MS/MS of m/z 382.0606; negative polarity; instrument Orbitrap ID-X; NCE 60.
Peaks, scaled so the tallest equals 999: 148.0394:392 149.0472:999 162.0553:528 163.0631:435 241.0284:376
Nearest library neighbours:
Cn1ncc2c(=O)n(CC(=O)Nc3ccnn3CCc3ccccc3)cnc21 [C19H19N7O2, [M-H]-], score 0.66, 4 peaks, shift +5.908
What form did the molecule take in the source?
[M-H]-
Candidate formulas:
C18H14FN5S2 (+1.1 ppm), C14H19F2NO5S2 (+1.6 ppm), C20H10ClN7 (-1.9 ppm), C18H19Cl2NO4 (-3.2 ppm), C13H15F2NO10 (+3.8 ppm); 80 CHNOPSFCl formulas within 5 ppm
Proposed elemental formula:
C18H19Cl2NO4
Annotate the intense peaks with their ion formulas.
163.0631 C9H9NO2-, 162.0553 C9H8NO2-, 149.0472 C8H7NO2-, 148.0394 C8H6NO2-
